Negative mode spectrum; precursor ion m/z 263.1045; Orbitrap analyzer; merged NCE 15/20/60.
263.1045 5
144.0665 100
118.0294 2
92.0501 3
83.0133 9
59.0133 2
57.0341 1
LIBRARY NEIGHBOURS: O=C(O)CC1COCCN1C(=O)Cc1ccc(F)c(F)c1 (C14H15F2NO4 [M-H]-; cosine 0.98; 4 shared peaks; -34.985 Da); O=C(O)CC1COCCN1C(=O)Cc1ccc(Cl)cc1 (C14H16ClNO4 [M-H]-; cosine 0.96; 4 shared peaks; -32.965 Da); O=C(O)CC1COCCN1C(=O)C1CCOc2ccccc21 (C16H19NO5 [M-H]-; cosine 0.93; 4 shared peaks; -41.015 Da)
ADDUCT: [M-H]-
FORMULA: C13H16N2O4
SMILES: O=C(O)CC1COCCN1C(=O)Cc1ccncc1
